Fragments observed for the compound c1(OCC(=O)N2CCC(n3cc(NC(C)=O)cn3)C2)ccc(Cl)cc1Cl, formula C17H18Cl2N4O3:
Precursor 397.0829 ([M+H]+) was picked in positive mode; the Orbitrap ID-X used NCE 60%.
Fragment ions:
68.0491 15
69.0569 65
70.0647 15
82.0648 7
83.0725 8
110.0597 4
111.0674 100
126.0657 2
138.0658 2
139.0055 3
146.9759 3
174.9710 7
